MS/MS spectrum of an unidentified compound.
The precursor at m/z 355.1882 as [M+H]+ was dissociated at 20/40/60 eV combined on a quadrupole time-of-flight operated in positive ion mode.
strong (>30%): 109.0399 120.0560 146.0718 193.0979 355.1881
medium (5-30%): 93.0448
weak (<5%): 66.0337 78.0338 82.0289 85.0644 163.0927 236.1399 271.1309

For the [M+H]+ case the neutral comes to 355.1882 - 1.0073 = 354.1809 Da.
A 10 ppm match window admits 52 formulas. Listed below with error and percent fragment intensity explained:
C18H22N6O2 +1.4 ppm, 100%
C15H23FN6O3 -1.8 ppm, 100%
C13H23ClN10 +3.8 ppm, 99%
Fragment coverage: C18H22N6O2 equals C15H23FN6O3. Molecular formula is C18H22N6O2 (+1.4 ppm, RDBE 11).
So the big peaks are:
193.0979 C10H13N2O2+, loss of C8H10N4
146.0718 C8H8N3+, loss of C10H15N3O2
120.0560 C6H6N3+, loss of C12H17N3O2
109.0399 C5H5N2O+, loss of C13H18N4O
93.0448 C5H5N2+, loss of C13H18N4O2
Cleaved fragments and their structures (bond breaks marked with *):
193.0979 *C(=O)c1cnn(C2CCOCC2)c1C
146.0718 *C(C)c1nnc2ccccn12
120.0560 *c1nnc2ccccn12
109.0399 *C(=O)c1cnn(*)c1C
Note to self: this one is Cc1c(C(=O)NC(C)c2nnc3ccccn23)cnn1C1CCOCC1, C18H22N6O2.
